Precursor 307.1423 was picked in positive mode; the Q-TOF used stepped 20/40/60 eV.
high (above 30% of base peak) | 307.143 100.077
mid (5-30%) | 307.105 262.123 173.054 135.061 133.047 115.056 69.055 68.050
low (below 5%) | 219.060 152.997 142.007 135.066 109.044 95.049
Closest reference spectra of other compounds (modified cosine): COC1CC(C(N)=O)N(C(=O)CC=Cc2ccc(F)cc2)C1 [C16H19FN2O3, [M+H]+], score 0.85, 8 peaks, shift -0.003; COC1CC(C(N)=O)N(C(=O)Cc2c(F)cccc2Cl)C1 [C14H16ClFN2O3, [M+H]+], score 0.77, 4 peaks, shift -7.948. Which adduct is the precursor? [M+Na]+. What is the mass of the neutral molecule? 284.1525. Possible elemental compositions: C17H20N2O2 (+2.1 ppm), C16H25ClO2 (-4.3 ppm), C14H24N2O2S (-9.7 ppm); 23 CHNOPSFCl formulas within 10 ppm. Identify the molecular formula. C17H20N2O2. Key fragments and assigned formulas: 262.123 C16H17NNaO+, 115.056 C9H7+, 100.077 C5H10NO+. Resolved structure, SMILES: Cn1cccc1C(=O)N1CCOCC1Cc1ccccc1.
